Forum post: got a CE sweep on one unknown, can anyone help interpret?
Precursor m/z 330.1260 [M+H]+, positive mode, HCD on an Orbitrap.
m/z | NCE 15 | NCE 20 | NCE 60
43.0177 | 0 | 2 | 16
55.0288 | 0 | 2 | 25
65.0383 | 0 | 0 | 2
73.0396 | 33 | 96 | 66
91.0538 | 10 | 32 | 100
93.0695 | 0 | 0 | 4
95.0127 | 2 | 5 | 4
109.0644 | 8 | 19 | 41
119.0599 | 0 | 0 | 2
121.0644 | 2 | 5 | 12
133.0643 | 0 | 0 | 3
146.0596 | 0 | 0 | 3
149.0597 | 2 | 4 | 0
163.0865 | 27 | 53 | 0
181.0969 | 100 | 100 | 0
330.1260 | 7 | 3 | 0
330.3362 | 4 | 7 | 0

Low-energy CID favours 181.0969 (C9H13N2O2+), whereas high-energy CID favours 91.0538 (C7H7+).
fragments	181.0969 C9H13N2O2+; 163.0865 C9H11N2O+; 121.0644 C8H9O+; 109.0644 C7H9O+; 91.0538 C7H7+; 73.0396 C2H5N2O+; 55.0288 C2H3N2+; 43.0177 C2H3O+
formula	C17H19N3O2S
smiles	Cc1cccc(OCC(=O)NNC(=S)NCc2ccccc2)c1
name	2-{[(3-methylphenyl)oxy]acetyl}-N-(phenylmethyl)hydrazinecarbothioamide
